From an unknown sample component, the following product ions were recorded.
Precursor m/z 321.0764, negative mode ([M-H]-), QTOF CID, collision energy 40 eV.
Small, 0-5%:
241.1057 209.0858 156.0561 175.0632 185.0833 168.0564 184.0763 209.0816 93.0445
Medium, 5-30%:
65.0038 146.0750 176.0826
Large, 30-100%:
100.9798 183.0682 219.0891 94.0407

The [M-H]- assignment implies a neutral mass of 321.0764 + 1.0073 = 322.0837 Da.
Accurate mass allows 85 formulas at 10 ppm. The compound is C14H15ClN4O3 (+1.3 ppm, 9 rings plus double bonds).
Major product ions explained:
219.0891 C10H11N4O2-, loss of C4H3ClO
183.0682 C10H7N4-, loss of C4H7ClO3
176.0826 C9H10N3O-, loss of C5H4ClNO2
100.9798 C4H2ClO-, loss of C10H12N4O2
94.0407 C4H4N3-, loss of C10H10ClNO3
65.0038 C4HO-, loss of C10H13ClN4O2
Fragment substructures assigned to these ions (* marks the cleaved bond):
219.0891 *C(=O)NC1CCOCC1Nc1ccncn1
176.0826 *C1CCOCC1Nc1ccncn1
100.9798 *c1ccoc1Cl
94.0407 *Nc1ccncn1
The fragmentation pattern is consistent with O=C(NC1CCOCC1Nc1ccncn1)c1ccoc1Cl, formula C14H15ClN4O3.
